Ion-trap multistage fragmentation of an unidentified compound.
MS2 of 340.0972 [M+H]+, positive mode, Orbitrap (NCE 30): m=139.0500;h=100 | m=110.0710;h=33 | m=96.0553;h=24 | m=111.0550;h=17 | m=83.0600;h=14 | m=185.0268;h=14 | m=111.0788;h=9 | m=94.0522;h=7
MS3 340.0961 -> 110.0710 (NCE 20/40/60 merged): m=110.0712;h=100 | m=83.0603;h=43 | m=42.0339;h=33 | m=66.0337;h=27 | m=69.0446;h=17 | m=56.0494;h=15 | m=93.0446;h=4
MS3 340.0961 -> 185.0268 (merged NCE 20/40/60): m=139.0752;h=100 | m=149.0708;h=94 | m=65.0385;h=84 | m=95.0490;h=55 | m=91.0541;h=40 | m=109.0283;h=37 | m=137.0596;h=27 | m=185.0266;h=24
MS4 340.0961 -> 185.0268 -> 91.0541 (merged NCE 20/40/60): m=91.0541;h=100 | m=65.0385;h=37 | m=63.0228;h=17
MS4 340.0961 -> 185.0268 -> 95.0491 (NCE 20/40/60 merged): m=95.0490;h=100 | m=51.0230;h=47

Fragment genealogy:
C14H18N3O5S+ -(C9H10O5S)-> C5H8N3+
C14H18N3O5S+ -(C6H9N3O2)-> C8H9O3S+ -(CH2O3S)-> C7H7+
C14H18N3O5S+ -(C6H9N3O2)-> C8H9O3S+ -(C2H2O2S)-> C6H7O+
Formula	C14H17N3O5S
Smiles	CCOc1ccc(S(=O)(=O)NC(C(=O)O)c2cnn(C)c2)cc1
